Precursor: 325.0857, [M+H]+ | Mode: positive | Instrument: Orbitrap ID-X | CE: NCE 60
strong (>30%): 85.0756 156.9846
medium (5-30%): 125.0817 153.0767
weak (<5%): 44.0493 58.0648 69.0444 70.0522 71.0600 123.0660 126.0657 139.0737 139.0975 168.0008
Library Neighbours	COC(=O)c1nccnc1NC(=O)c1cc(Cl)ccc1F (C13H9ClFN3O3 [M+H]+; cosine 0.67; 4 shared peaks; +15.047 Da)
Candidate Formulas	C14H14ClFN4O2 (-1.6 ppm), C16H13N4O2P (+2.5 ppm), C17H21ClS2 (+3.4 ppm), C9H17ClN6O3S (+4.0 ppm); 45 CHNOPSFCl formulas within 5 ppm
Formula	C14H14ClFN4O2
Smiles	O(C)c1ncc(NC(=O)c2ccc(F)cc2Cl)c(N(C)C)n1
